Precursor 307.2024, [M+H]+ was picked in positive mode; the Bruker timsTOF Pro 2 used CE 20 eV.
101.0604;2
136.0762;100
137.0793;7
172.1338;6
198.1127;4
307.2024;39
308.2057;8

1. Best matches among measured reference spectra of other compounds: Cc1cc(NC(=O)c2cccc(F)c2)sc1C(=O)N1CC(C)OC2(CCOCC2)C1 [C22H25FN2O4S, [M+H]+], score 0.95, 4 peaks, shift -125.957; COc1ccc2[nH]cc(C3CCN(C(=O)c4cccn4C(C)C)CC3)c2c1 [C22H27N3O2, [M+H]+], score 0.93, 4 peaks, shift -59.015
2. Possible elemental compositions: C10H26N8OS (+0.3 ppm), C17H26N2O3 (+2.6 ppm), C17H29ClF2 (+8.3 ppm), C12H24F2N6O (-9.3 ppm); 14 CHNOPSFCl formulas within 10 ppm
3. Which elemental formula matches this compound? C17H26N2O3
4. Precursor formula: C17H27N2O3+
5. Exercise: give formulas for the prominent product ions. 198.1127 C10H16NO3+; 172.1338 C9H18NO2+; 136.0762 C8H10NO+
6. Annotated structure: CCC1CN(C(=O)c2cc[nH]c2C(C)C)CC2(CCOC2)O1
